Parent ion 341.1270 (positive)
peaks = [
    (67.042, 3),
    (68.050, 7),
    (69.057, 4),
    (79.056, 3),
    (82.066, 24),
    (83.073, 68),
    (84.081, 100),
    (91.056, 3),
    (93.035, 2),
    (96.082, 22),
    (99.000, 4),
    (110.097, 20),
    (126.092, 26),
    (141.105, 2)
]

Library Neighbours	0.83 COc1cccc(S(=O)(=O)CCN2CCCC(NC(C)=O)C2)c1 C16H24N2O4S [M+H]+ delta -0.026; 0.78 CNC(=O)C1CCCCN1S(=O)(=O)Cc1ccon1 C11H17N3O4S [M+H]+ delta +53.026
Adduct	[M+H]+
Neutral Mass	340.1190
Formula	C16H21ClN2O4
Diagnostic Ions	84.081 = tetrahydropyridinium (piperidine type)
Groups	carboxylic acid; amide; tertiary amine; benzene ring; piperidine; aryl chloride
Smiles	CC(=O)NC1CCCN(CCOc2ccc(C(=O)O)cc2Cl)C1
Name	3-chloro-4-[2-(3-acetamidopiperidin-1-yl)ethoxy]benzoic acid
Instrument	Bruker timsTOF Pro 2
Collision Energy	60 eV
Ccs	179.5
